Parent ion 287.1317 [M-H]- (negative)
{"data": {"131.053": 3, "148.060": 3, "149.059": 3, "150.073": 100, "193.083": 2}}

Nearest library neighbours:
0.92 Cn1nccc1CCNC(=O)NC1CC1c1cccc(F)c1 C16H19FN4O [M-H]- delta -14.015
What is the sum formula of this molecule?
C15H17FN4O
Q: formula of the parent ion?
C15H16FN4O-
Assign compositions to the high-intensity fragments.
150.073 C9H9FN-
Which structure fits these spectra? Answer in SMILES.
Cc1n[nH]cc1CNC(=O)NC1CC1c1cccc(F)c1
Instrument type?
Bruker timsTOF Pro 2
Energy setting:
20 eV
CCS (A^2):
168.3
